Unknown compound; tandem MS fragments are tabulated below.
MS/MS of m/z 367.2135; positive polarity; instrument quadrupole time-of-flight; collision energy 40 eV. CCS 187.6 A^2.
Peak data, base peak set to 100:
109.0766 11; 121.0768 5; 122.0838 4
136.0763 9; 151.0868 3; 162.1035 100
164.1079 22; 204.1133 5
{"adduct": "[M+H]+", "neutral_mass": "366.2056", "precursor_ion": "C21H27N4O2+", "fragments": "164.1079 C10H14NO+; 162.1035 C9H12N3+; 109.0766 C6H9N2+", "formula": "C21H26N4O2", "rdbe": "11", "groups": "amide, methoxy, nitrile, benzene ring, pyrazole", "smiles": "COc1ccc2c(c1)CCCN2C(=O)CCc1c(C)nn(CCC#N)c1C"}
